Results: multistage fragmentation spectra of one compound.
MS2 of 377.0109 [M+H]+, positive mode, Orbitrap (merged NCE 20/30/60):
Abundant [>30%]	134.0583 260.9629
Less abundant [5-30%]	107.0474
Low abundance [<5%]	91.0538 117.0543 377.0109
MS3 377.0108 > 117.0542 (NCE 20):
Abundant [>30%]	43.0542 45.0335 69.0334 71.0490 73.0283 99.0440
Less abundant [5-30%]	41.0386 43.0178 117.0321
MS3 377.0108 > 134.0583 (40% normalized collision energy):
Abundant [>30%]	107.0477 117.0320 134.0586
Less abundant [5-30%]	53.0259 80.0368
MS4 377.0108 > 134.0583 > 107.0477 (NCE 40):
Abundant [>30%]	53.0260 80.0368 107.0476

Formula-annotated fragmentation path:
C11H14IN4O3+ -(C6H5IN4)-> C5H9O3+
C11H14IN4O3+ -(C5H8IO3)-> C6H6N4+ -(CHN)-> C5H5N3+
{"formula": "C11H13IN4O3", "smiles": "Nc1ncnc2c1c(I)cn2C1CC(O)C(CO)O1"}
